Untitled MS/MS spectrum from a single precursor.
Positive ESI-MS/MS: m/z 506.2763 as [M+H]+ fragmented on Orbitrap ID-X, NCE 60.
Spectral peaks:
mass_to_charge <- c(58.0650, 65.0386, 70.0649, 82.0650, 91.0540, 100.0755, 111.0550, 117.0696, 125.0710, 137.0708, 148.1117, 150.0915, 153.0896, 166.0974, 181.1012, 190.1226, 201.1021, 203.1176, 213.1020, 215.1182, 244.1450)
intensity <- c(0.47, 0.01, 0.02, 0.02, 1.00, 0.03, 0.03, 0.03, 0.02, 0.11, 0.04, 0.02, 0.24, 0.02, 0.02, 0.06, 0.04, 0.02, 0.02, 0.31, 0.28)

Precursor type [M+H]+; M(neutral) = 506.2763 - 1.0073 = 505.2690 Da.
Of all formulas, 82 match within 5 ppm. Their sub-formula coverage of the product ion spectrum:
C28H35N5O4 +0.2 ppm, 100%
C23H36ClN9O2 +1.9 ppm, 100%
C25H36FN5O5 -2.0 ppm, 100%
C22H36N9O3P +2.3 ppm, 100%
Candidate C28H35N5O4 preferred (+0.2 ppm, RDBE 14); candidates such as C23H36ClN9O2 achieve the same coverage only with more heteroatom kinds.
Going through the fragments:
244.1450 C14H18N3O+, loss of C14H18N2O3
215.1182 C13H15N2O+, loss of C15H21N3O3
201.1021 C12H13N2O+, loss of C16H23N3O3
190.1226 C12H16NO+, loss of C16H20N4O3
153.0896 C7H11N3O+, loss of C21H25N2O3
148.1117 C10H14N+, loss of C18H22N4O4
137.0708 C7H9N2O+, loss of C21H27N3O3
91.0540 C7H7+, loss of C21H29N5O4; benzyl/tropylium
58.0650 C3H8N+, loss of C25H28N4O4
Fragment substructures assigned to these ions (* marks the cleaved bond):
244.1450 *N1CCC2=NN(C)C(=O)C2(Cc2ccccc2)C1
153.0896 *N1CCC2=NN(C)C(=O)C2(*)C1
58.0650 *C(C)(C)N
Class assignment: Carboxylic acids and derivatives / Amino acids, peptides, and analogues
The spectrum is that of Capromorelin, C28H35N5O4, SMILES CN1N=C2CCN(C(=O)C(COCc3ccccc3)NC(=O)C(C)(C)N)CC2(Cc2ccccc2)C1=O.
